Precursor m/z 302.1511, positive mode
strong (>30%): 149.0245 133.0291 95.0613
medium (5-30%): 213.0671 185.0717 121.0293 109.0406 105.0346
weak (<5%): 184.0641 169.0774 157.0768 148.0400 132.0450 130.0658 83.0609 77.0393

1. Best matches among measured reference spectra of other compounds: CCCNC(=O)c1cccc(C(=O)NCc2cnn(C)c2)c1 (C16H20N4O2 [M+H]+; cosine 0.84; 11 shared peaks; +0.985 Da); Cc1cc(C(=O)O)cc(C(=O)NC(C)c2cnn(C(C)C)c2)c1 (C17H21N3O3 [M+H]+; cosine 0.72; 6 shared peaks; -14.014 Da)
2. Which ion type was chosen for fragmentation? [M+H]+
3. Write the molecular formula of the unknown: C16H19N3O3
4. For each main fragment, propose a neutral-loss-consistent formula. 149.0245 C8H5O3+; 133.0291 C8H5O2+; 121.0293 C7H5O2+; 105.0346 C7H5O+; 95.0613 C5H7N2+
5. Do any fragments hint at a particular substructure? 105.0346 = benzoyl, 77.0393 = phenyl
6. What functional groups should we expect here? carboxylic acid; amide; benzene ring; pyrazole
7. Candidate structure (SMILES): CC(C)N(Cc1cnn(C)c1)C(=O)c1cccc(C(=O)O)c1
8. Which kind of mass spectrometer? Bruker timsTOF Pro 2
9. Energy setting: 40 eV
